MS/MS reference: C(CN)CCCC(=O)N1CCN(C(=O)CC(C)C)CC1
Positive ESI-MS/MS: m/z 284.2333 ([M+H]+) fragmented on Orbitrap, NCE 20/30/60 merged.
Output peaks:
41.0385|4 C3H5+
44.0494|4 C2H6N+
57.0698|20 C4H9+
69.0697|13 C5H9+
79.0540|13 C6H7+
87.0915|100 C4H11N2+
114.0913|13 C6H12NO+
171.1493|38 C9H19N2O+
183.1494|35 C10H19N2O+
200.1759|4 C10H22N3O+
267.2069|48 C15H27N2O2+
284.2337|58 C15H30N3O2+
